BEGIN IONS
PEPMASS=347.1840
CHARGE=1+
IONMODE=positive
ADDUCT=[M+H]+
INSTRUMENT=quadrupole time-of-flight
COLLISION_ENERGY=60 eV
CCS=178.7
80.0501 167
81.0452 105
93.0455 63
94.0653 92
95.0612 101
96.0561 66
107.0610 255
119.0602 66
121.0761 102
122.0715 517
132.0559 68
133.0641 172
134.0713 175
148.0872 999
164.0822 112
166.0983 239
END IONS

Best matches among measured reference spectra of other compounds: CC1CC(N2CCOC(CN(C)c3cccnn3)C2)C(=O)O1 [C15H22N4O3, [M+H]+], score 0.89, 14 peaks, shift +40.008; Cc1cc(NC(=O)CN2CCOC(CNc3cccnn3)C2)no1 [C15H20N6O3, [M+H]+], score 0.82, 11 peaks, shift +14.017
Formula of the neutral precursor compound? C16H22N6O3
Suggested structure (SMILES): Cc1cc(NC(=O)CN2CCOC(CN(C)c3cccnn3)C2)no1
What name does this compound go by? 2-(2-{[methyl(pyridazin-3-yl)amino]methyl}morpholin-4-yl)-N-(5-methyl-1,2-oxazol-3-yl)acetamide
